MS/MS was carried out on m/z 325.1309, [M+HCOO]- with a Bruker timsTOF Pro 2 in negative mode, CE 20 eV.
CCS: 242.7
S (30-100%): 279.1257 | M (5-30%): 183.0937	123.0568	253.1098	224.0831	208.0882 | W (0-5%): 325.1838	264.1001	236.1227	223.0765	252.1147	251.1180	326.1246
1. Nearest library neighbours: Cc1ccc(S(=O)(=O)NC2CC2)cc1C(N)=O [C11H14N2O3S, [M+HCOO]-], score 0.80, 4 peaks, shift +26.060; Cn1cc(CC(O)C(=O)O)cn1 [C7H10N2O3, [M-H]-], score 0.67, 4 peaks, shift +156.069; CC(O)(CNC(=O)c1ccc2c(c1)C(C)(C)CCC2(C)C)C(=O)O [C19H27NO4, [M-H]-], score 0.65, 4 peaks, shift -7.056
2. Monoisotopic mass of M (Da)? 280.1324
3. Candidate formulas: C16H16N4O (+1.0 ppm), C8H20N6O3S (+3.3 ppm), C14H21N2O2P (-4.9 ppm), C10H18F2N4O3 (-7.1 ppm), C12H22ClFN2O2 (-9.6 ppm); 20 CHNOPSFCl formulas within 10 ppm
4. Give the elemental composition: C16H16N4O
5. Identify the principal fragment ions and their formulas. 279.1257 C16H15N4O-, 183.0937 C12H11N2-, 123.0568 C6H7N2O-
6. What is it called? 3-(prop-2-yn-1-yl)-1-{1-[4-(pyrimidin-5-yl)phenyl]ethyl}urea
7. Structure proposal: C#CCNC(=O)NC(C)c1ccc(-c2cncnc2)cc1
